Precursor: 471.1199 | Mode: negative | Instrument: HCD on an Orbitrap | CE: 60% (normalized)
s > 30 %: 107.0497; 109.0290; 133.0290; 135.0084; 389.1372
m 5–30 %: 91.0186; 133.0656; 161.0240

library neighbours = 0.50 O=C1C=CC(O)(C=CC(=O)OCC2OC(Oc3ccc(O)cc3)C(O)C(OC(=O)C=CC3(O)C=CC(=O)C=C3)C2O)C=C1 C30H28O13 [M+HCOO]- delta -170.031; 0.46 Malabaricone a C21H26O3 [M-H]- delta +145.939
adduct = [M+Cl]-
formula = C25H24O7
fragments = 389.1372 C24H21O5-; 135.0084 C7H3O3-; 133.0290 C8H5O2-; 109.0290 C6H5O2-; 107.0497 C7H7O-
np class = Shikimates and Phenylpropanoids / Isoflavonoids
smiles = C1(=O)c2c(O)c3c(c(CC=C(C)C)c2OC2Oc4cc(O)ccc4C12O)OC(C)(C)C=C3
name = Erysenegalensein J
reported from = Erythrina senegalensis
